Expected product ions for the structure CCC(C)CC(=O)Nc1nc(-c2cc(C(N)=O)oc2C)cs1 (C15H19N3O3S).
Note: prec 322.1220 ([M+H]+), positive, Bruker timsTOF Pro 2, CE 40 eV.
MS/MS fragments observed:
111.027=245 | 137.007=150 | 139.024=144 | 151.033=194 | 152.041=264 | 153.048=341 | 163.033=142 | 165.011=123 | 179.028=795 | 181.043=999 | 207.023=345 | 224.049=880
Collision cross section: 184.5
